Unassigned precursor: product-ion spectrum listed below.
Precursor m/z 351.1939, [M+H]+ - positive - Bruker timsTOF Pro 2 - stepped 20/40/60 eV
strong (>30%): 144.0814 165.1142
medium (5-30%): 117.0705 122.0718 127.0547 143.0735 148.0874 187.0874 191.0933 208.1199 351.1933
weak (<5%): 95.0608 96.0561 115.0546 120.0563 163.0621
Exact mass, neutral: 350.1855
Precursor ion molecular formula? C19H23N6O+
Write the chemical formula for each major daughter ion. 208.1199 C9H14N5O+, 187.0874 C11H11N2O+, 165.1142 C8H13N4+, 144.0814 C10H10N+, 122.0718 C6H8N3+
Assign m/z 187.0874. C11H11N2O+
Fragment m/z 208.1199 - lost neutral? C10H9N
What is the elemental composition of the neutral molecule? C19H22N6O
rdbe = 12
Which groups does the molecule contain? aniline nitrogen; urea; benzene ring; indole; piperazine
Structural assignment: O=C(NCCc1cc2ccccc2[nH]1)N1CCN(c2cccnn2)CC1
